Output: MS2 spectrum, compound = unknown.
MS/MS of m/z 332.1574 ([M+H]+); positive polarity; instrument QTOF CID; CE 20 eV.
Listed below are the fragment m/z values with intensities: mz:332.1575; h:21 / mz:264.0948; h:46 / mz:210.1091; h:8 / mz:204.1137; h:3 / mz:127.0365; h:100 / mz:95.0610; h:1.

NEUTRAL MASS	331.1496
FRAGMENTS	264.0948 C13H12F2N3O+; 210.1091 C12H14F2N+; 204.1137 C11H14N3O+; 127.0365 C7H5F2+
FORMULA	C18H19F2N3O
RDBE	10
SMILES	Cc1cnc(C(=O)N(Cc2c(F)cccc2F)C2CCCC2)cn1
